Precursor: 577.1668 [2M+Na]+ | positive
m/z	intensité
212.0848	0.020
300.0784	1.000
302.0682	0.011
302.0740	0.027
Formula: C13H15N3O2S
Name: N-methyl-2-(methylsulfanyl)-N-[(4-oxo-3,4-dihydroquinazolin-2-yl)methyl]acetamide
Smiles: CSCC(=O)N(C)Cc1nc2ccccc2c(=O)[nH]1
Instrument: Bruker timsTOF Pro 2
Collision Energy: 20/40/60 eV combined
Ccs: 218.3
